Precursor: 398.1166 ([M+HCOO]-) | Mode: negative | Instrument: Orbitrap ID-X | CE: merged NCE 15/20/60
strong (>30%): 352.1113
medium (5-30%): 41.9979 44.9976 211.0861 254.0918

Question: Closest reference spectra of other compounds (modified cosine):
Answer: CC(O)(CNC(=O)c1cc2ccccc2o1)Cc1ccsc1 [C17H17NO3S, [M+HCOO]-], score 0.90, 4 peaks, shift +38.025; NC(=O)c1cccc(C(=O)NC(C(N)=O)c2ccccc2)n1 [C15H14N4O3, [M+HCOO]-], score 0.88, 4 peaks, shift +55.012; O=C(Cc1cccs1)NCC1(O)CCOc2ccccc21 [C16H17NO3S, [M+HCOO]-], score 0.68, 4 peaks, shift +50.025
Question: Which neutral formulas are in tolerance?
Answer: C14H19F4N3OS (-0.3 ppm), C20H20NO3P (+0.9 ppm), C19H19N3O2S (-4.0 ppm), C13H18F3N3O5 (-4.1 ppm); 43 CHNOPSFCl formulas within 5 ppm
Question: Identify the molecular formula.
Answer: C19H19N3O2S
Question: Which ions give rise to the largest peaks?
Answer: 352.1113 C19H18N3O2S-; 41.9979 CNO-
Question: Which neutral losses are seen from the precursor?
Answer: CH2O2 (formic acid from the adduct) to 352.1113
Question: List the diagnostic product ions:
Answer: 41.9979 = cyanate
Question: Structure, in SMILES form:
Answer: O=C(Cc1ccsc1)NC1CCN(C(=O)c2ccc3cc[nH]c3c2)C1
